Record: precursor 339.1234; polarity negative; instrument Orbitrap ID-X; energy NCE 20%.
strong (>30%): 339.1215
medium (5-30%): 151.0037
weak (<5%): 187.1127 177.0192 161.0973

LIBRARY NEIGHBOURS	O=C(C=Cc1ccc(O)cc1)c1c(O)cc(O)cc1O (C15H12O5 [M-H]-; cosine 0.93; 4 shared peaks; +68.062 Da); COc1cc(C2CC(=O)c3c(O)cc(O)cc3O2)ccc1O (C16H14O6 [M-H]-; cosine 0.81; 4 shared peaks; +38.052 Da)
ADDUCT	[M-H]-
CANDIDATE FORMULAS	C12H21F5O5 (-0.7 ppm), C20H20O5 (-1.2 ppm), C21H21FOS (+2.8 ppm), C13H26ClN2O4P (-3.5 ppm); 32 CHNOPSFCl formulas within 5 ppm
FORMULA	C20H20O5
FRAGMENTS	187.1127 C13H15O-, 177.0192 C9H5O4-, 151.0037 C7H3O4-
CLASS	Phenylpropanoids and polyketides > Flavonoids > Flavans
GROUPS	ketone, phenol, benzene ring, prenyl
SMILES	CC(C)=CCc1cc(C2CC(=O)c3c(O)cc(O)cc3O2)ccc1O
NAME	Licoflavanone
REPORTED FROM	Glycyrrhiza glabra, Glycyrrhiza uralensis, Glycyrrhiza inflata
